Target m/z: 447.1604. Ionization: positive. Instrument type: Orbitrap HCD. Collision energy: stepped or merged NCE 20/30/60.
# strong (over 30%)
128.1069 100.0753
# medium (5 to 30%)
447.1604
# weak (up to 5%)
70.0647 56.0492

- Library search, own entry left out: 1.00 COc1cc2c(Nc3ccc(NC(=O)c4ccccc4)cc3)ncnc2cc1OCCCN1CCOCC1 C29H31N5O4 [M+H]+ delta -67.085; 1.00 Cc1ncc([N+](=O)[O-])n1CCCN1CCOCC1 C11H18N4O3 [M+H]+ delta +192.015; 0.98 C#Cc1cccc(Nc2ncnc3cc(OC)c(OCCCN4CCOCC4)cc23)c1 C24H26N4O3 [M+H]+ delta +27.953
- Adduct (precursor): [M+H]+
- Write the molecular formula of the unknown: C22H24ClFN4O3
- What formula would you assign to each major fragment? 128.1069 C7H14NO+; 100.0753 C5H10NO+
- Neutral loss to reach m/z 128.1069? C15H11ClFN3O2
- Name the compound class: Benzodiazines
- Library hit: Gefitinib
- Enter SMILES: COc1cc2ncnc(Nc3ccc(F)c(Cl)c3)c2cc1OCCCN1CCOCC1
